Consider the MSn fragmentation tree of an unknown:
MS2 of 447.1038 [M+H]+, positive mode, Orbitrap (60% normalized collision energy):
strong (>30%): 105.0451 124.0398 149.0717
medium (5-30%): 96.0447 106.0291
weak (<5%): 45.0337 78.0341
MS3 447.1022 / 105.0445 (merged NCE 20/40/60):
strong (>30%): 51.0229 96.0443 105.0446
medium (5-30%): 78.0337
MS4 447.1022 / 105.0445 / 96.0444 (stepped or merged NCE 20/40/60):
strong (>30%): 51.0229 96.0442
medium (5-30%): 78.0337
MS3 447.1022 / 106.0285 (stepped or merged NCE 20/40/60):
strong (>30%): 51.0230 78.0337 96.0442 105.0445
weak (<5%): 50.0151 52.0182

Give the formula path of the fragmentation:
C20H24BrN4O3+, minus C14H19BrN2O3 gives C6H5N2+
C20H24BrN4O3+, minus C14H20BrN3O2 gives C6H4NO+
Formula: C20H23BrN4O3
Smiles: O=C(NCCN1CCN(C(=O)COc2ccc(Br)cc2)CC1)c1ccccn1
